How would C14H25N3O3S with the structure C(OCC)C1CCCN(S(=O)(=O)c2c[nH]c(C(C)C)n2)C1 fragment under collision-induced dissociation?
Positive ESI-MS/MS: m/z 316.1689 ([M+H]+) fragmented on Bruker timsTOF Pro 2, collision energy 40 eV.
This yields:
intense (30-100%)	173.0386
moderate (5-30%)	70.0656 [C4H8N+]; 81.0704 [C6H9+]; 82.0655 [C5H8N+]; 84.0812 [C5H10N+]; 96.0812 [C6H10N+]; 97.0891 [C6H11N+]; 98.0968 [C6H12N+]; 109.0765 [C6H9N2+]; 114.0919 [C6H12NO+]; 129.0486 [C5H9N2S+]; 175.0352; 202.0649 [C7H12N3O2S+]; 216.0809 [C8H14N3O2S+]; 270.1286 [C12H20N3O2S+]
faint (0-5%)	79.0545 [C6H7+]; 141.0486; 144.1385 [C8H18NO+]; 159.0594; 190.0649
CCS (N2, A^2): 169.2
